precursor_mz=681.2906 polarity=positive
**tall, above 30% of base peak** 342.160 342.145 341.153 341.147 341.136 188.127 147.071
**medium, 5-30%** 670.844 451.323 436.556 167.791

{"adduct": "[2M+H]+", "formula": "C19H20N2O4", "rdbe": "11", "smiles": "Cc1cc(C(=O)O)cc(C(=O)N(C)C2CCOC2c2cccnc2)c1", "name": "rac-3-methyl-5-{methyl[(2R,3S)-2-(pyridin-3-yl)oxolan-3-yl]carbamoyl}benzoic acid", "instrument": "Bruker timsTOF Pro 2", "collision_energy": "40 eV", "ccs": "241.5"}
